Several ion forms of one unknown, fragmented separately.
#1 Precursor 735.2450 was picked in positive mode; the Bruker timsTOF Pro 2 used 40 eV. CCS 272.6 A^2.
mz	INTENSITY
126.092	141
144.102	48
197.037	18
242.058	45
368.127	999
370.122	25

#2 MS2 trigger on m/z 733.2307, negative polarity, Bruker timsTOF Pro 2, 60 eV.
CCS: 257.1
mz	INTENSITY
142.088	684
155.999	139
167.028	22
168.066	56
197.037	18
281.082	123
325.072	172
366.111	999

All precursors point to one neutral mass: 367.1189 from 735.2450 as [2M+H]+, 367.1190 from 733.2307 as [2M-H]-.
1. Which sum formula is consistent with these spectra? C18H22ClNO5
2. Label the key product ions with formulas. from the [2M-H]- precursor, 366.111 C18H21ClNO5-, 168.066 C8H10NO3-, 142.088 C7H12NO2-
3. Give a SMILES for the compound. O=C(Cc1cc(Cl)c2c(c1)OCCCO2)NC1CCC(C(=O)O)CC1
